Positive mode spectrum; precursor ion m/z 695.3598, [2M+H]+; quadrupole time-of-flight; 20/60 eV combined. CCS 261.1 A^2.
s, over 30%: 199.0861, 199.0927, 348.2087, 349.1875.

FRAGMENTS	199.0861 C12H11N2O+
FORMULA	C20H21N5O
GROUPS	amide, benzene ring, pyrrolidine, pyrazole
SMILES	C(=O)(c1ccc(-n2nc(C)cc2C)cc1)N1CCC(c2cnccn2)C1
